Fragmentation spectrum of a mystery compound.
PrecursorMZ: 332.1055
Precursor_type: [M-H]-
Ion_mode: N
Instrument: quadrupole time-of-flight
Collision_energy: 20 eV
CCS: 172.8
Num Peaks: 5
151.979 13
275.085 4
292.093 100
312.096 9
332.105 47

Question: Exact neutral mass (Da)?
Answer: 333.1123
Question: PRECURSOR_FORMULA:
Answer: C14H17F3N3OS-
Question: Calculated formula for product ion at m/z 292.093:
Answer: C14H15FN3OS-
Question: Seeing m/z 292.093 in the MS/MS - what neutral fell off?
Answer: F2H2
Question: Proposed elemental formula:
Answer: C14H18F3N3OS
Question: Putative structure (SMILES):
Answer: CN(Cc1nc(C(F)(F)F)cs1)C(=O)NCC1CC=CCC1
